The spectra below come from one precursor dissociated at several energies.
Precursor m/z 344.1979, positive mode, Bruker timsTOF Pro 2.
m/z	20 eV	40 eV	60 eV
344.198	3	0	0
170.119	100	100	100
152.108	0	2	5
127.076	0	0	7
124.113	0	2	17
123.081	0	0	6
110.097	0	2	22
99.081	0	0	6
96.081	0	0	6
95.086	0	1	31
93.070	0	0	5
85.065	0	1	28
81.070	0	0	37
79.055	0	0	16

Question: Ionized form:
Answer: [M+H]+
Question: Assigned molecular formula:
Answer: C19H25N3O3
Question: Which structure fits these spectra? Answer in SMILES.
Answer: CCc1ccc(-c2noc(CN3CCCC(CC(=O)O)CC3)n2)cc1
